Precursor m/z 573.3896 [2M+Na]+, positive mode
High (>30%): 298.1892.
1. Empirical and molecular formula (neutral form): C16H25N3O
2. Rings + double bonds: 6
3. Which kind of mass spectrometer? Bruker timsTOF Pro 2
4. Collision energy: 60 eV
5. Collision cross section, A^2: 256.3
